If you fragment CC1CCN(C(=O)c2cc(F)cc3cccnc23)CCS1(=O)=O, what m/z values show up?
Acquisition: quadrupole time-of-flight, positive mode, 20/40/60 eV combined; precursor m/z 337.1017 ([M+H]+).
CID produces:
337.1022 <72%>, 174.0360 <100%>, 154.0407 <3%>, 146.0410 <46%>, 126.0345 <9%>, 119.0297 <2%>
CCS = 169.6
